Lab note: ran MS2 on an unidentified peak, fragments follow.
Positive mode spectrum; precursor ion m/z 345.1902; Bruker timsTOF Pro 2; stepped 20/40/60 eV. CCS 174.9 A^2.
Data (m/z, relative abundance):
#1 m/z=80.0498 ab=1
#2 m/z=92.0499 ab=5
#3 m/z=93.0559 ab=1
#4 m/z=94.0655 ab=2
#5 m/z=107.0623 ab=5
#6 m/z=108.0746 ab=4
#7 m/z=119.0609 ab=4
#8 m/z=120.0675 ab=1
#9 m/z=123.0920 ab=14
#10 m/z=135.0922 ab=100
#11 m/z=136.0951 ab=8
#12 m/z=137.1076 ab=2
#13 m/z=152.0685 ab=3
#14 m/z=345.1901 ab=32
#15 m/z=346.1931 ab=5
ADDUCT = [M+H]+
PRECURSOR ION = C16H24F3N4O+
FRAGMENTS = 152.0685 C6H9F3N+; 135.0922 C8H11N2+; 123.0920 C7H11N2+; 119.0609 C7H7N2+; 92.0499 C6H6N+
FORMULA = C16H23F3N4O
RDBE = 6
GROUPS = amide, secondary amine, pyridine, piperidine, trifluoromethyl
SMILES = CC(=O)N1CC(NCc2cnccc2N(C)C)CCC1C(F)(F)F
